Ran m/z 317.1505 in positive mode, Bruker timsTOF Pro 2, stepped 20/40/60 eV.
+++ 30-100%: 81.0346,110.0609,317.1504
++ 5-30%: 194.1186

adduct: [M+H]+
neutral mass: 316.1423
precursor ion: C17H21N2O4+
fragments: 110.0609 C6H8NO+, 81.0346 C5H5O+
formula: C17H20N2O4
rdbe: 9
groups: urea, furan
smiles: C(=O)(NC1CC2CCC1O2)N(Cc1ccco1)Cc1ccco1
